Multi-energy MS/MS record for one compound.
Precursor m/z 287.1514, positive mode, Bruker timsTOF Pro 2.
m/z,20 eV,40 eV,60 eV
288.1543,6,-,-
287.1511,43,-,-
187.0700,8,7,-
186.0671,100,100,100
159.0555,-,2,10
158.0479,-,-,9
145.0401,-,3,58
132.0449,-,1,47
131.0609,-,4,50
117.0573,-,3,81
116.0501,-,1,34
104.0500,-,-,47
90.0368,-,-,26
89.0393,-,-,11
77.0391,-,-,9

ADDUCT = [M+H]+
FRAGMENTS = 186.0671 C10H8N3O+, 145.0401 C8H5N2O+, 132.0449 C8H6NO+, 131.0609 C8H7N2+, 104.0500 C7H6N+
FORMULA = C15H18N4O2
SMILES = CC(C)N(C)C(=O)C(=O)Nc1cccc(-n2ccnc2)c1
